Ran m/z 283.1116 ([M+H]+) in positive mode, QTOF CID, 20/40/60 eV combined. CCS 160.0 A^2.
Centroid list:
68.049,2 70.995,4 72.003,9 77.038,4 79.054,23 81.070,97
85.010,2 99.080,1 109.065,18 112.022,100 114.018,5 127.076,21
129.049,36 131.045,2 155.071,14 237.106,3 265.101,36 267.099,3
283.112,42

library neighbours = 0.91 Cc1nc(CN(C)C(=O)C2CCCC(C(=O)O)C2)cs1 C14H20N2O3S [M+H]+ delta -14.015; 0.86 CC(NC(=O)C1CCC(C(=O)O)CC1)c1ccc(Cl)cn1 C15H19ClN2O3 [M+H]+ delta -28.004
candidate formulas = C13H16ClFN4 (-1.5 ppm), C13H18N2O3S (+1.8 ppm), C14H11FN6 (+5.0 ppm), C10H16F2N2O5 (+5.7 ppm), C12H21Cl2FN2 (-8.0 ppm); 30 CHNOPSFCl formulas within 10 ppm
formula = C13H18N2O3S
groups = carboxylic acid, amide, thiazole
smiles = Cc1csc(CNC(=O)C2CCCC(C(=O)O)C2)n1
